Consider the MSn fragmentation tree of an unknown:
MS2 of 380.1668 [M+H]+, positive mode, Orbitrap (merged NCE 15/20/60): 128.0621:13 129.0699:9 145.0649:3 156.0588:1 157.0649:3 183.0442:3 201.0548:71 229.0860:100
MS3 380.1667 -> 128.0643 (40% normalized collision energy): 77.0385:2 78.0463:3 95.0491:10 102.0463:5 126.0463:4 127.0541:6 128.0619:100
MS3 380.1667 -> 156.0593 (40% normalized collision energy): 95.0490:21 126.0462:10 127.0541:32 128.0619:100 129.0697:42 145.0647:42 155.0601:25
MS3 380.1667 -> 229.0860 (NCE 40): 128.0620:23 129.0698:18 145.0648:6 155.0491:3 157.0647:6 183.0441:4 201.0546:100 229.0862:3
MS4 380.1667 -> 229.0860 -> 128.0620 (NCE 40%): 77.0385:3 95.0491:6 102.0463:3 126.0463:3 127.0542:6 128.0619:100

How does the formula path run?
C20H24F2NO4+ -(C6H11F2NO)-> C14H13O3+ -(C4H5O3)-> C10H8+
formula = C20H23F2NO4
smiles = CCOC(=O)c1ccc(-c2ccc(CN3CCC(O)(C(F)F)CC3)o2)cc1
